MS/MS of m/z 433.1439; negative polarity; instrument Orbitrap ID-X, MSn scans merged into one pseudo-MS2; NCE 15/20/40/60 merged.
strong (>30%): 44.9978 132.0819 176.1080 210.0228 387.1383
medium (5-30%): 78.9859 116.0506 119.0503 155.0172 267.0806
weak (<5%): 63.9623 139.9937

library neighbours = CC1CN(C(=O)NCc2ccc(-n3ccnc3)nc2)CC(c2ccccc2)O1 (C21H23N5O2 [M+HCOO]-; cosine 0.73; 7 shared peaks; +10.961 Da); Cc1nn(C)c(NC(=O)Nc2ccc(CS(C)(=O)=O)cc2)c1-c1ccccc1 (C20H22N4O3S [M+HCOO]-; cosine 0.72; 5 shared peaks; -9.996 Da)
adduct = [M+HCOO]-
formula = C20H24N2O4S
smiles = CC1CN(C(=O)NCc2ccc(S(C)(=O)=O)cc2)CC(c2ccccc2)O1
